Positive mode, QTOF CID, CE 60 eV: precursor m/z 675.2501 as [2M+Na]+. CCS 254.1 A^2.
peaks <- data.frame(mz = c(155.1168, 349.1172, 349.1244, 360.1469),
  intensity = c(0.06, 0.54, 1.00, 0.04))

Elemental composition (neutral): C15H22N2O4S
Give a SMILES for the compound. COc1ccccc1S(=O)(=O)N1CC(C)(N2CCOCC2)C1
